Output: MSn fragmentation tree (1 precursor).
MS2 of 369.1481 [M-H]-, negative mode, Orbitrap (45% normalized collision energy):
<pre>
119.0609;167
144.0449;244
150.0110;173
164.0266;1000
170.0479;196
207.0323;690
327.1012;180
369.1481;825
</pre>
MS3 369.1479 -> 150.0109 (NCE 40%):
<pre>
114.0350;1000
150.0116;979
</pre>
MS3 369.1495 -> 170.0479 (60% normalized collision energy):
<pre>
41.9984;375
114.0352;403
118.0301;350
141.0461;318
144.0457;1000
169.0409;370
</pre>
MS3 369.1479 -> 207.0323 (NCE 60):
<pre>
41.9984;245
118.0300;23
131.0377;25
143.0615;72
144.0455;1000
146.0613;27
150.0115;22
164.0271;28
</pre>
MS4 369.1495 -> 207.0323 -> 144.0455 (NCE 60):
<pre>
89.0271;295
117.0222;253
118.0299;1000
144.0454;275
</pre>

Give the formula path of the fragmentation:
C20H22ClN4O- -(C12H17N3O)-> C8H5ClN-
C20H22ClN4O- -(C10H14N2)-> C10H8ClN2O-
Formula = C20H23ClN4O
Smiles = CC(C)n1cc2c(n1)C(NC(=O)Cc1c[nH]c3cccc(Cl)c13)CCC2
